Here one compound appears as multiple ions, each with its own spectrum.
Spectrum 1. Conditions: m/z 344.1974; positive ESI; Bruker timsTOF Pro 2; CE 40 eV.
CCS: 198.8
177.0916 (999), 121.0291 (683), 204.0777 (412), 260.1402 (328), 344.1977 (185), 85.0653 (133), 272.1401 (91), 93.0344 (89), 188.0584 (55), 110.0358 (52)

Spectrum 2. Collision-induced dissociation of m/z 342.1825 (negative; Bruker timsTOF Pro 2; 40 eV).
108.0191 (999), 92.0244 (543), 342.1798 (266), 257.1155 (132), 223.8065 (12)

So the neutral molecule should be 343.1901 from 344.1974 as [M+H]+; 343.1898 from 342.1825 as [M-H]-.
formula: C19H25N3O3
fragments: from the [M-H]- precursor, 108.0191 C4H2N3O-; 92.0244 C4H2N3-
smiles: CC(C)COc1cccc(C(=O)Nc2cnn(CC3CCCO3)c2)c1
